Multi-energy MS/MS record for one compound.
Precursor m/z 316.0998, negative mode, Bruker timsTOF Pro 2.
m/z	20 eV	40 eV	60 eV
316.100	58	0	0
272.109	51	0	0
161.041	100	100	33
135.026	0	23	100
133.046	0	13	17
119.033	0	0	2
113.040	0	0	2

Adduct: [M-H]-
Fragments: 272.109 C16H15FNO2-, 161.041 C10H6FO-, 133.046 C9H6F-
Formula: C17H16FNO4
Smiles: O=C(O)C1CCCN(C(=O)c2occc2-c2ccc(F)cc2)C1
